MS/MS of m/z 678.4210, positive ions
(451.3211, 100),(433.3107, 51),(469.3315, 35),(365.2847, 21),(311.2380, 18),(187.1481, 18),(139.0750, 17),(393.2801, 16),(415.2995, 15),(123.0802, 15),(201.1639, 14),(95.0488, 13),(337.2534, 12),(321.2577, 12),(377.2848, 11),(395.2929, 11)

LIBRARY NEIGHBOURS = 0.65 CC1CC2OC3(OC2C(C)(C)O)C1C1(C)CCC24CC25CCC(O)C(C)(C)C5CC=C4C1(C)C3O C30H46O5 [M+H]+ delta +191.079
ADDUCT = [M+NH4]+
FORMULA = C37H56O10
PRECURSOR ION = C37H60NO10+
FRAGMENTS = 469.3315 C30H45O4+, 451.3211 C30H43O3+, 433.3107 C30H41O2+, 365.2847 C26H37O+, 311.2380 C22H31O+
RDBE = 10
SMILES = CC(=O)OC1CC23CC24CCC(OC2OCC(O)C(O)C2O)C(C)(C)C4CCC3C2(C)CC3OC4(CC(C)C3C12C)OCC1(C)OC14
MAIN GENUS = Actaea
INSTRUMENT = Orbitrap ID-X
COLLISION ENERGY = NCE 20%
